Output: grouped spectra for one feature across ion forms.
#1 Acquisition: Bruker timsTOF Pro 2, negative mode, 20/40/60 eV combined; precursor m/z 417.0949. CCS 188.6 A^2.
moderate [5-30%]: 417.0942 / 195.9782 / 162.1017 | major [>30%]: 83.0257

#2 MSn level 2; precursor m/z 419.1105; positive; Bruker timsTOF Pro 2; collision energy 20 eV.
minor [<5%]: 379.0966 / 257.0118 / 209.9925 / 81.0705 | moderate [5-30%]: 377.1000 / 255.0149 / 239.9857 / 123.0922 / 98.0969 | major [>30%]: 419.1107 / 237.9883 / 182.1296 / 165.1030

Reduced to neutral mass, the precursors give 418.1022 from 417.0949 as [M-H]-; 418.1032 from 419.1105 as [M+H]+.
formula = C17H18ClF3N4O3
fragments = from the [M-H]- precursor, 195.9782 C6H2ClF3NO-, 162.1017 C9H12N3-, 83.0257 C3H3N2O-
smiles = Cc1nc(C2(NC(=O)Cn3cc(C(F)(F)F)cc(Cl)c3=O)CCCCC2)no1
